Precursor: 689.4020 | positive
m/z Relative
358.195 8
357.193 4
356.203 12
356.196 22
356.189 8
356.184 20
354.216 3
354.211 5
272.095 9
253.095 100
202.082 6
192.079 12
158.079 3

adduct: [2M+Na]+
formula: C18H27N3O3
smiles: CC(C)C(CO)NC(=O)NC1CCN(C(=O)c2ccccc2)CC1
instrument: Bruker timsTOF Pro 2
collision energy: 60 eV
ccs: 261.7
